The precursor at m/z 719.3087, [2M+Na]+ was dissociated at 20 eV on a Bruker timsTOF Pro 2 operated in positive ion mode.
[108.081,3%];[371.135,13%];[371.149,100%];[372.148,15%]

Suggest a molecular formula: C20H20N4O2. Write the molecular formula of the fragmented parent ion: C40H40N8NaO4+. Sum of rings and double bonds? 13. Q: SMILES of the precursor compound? Cc1ccc(CNC(=O)c2cccc(NC(=O)c3cccnc3)c2)n1C.
